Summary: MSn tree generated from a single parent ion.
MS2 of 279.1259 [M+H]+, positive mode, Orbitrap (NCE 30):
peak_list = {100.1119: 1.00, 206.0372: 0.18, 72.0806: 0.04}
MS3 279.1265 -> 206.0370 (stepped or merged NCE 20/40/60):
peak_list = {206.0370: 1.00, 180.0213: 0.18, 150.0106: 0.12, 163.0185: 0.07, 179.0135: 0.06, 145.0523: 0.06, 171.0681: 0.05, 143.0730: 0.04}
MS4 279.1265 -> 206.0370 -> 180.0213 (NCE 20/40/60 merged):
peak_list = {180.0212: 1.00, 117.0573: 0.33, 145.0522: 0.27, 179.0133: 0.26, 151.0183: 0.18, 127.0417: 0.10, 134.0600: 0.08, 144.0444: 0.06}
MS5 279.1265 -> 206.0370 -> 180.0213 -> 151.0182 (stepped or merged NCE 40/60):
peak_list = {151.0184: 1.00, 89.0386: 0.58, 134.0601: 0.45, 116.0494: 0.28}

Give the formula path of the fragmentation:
C15H20ClN2O+ -(C4H11N)-> C11H9ClNO+ -(C2H2)-> C9H7ClNO+ -(CHO)-> C8H6ClN+
Formula	C15H19ClN2O
Smiles	CCN(CC)CCOc1ccc(Cl)c2cccnc12
